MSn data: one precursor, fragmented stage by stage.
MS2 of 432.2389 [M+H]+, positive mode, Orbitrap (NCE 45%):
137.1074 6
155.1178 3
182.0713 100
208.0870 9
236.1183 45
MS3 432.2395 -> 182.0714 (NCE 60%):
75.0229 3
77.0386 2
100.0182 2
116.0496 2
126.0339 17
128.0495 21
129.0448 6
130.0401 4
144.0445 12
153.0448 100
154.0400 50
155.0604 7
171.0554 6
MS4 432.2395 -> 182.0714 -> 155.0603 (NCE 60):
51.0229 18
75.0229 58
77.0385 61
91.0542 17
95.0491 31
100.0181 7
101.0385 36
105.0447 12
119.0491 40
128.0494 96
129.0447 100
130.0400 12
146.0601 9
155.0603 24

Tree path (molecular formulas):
C25H30N5O2+ -(C14H22N2O2)-> C11H8N3+ -(CHN)-> C10H7N2+
- Suggest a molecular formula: C25H29N5O2
- Tentative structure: C(#N)c1cc2ccccc2nc1N1CCC(OCC#CCN2CCN(C(C)=O)CC2)CC1
